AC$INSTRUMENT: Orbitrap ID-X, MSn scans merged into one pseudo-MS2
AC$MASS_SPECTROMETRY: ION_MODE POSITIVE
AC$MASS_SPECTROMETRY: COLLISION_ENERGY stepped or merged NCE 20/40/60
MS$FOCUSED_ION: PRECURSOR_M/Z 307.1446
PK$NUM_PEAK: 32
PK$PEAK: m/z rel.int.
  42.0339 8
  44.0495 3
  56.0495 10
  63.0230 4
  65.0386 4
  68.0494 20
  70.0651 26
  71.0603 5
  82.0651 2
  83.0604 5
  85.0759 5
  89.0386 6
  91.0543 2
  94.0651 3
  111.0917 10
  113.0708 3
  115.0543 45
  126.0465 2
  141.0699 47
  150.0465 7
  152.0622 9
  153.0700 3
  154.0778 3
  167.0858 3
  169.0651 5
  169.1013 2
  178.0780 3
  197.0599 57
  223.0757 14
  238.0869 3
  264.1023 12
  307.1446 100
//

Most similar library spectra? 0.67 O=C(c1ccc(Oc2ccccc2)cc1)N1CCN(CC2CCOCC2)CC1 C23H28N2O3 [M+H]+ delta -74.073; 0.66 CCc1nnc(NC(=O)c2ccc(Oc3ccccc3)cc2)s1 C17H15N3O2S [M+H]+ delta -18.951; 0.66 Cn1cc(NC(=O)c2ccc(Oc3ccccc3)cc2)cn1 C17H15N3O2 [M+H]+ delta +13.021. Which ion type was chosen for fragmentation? [M+H]+. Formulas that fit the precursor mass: C12H23F4O2P (+0.5 ppm), C14H21F3N2S (-1.4 ppm), C19H18N2O2 (+1.6 ppm), C11H22N4O4S (+3.7 ppm); 19 CHNOPSFCl formulas within 5 ppm. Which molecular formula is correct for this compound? C19H18N2O2. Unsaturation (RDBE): 12. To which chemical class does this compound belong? Organoheterocyclic compounds > Diazinanes > Piperazines. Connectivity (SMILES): O=c1cc(N2CCNCC2)oc2c(-c3ccccc3)cccc12.
